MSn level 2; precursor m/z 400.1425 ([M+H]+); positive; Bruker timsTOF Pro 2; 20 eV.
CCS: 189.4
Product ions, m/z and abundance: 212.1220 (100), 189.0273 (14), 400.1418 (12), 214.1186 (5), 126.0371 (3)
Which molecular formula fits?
C17H20F3N5OS
Fragment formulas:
212.1220 C10H18N3S+, 189.0273 C7H4F3N2O+
What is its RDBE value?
9
Structure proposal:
CCc1nc(CN2CCN(C(=O)Nc3ccc(C(F)(F)F)nc3)CC2)cs1
